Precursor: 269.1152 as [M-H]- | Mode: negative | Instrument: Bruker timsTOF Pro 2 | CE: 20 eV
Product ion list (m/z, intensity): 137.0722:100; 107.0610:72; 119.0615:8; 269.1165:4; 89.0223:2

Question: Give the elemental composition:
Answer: C13H14N6O
Question: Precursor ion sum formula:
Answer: C13H13N6O-
Question: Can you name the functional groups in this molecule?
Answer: nitrile, imidazole
Question: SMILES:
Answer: N#Cc1nccnc1NCC1CCOC1c1ncc[nH]1
